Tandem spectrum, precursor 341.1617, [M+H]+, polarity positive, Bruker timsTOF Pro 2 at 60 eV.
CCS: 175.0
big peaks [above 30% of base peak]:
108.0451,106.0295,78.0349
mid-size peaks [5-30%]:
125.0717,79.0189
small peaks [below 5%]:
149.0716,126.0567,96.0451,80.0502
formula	C18H20N4O3
smiles	c1(C#N)ccc(CN2CCC(Oc3ccnc(CNC(C)=O)c3)C2)o1
